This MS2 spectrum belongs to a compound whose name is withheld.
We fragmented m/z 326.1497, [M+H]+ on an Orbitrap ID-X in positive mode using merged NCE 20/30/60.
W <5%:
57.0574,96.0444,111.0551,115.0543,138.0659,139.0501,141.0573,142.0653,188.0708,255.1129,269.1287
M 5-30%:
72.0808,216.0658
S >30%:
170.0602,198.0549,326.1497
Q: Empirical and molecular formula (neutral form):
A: C18H19N3O3
Q: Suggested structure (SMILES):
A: CC1CN(C(=O)c2cccc(Oc3ccccn3)c2)CC(=O)N1C
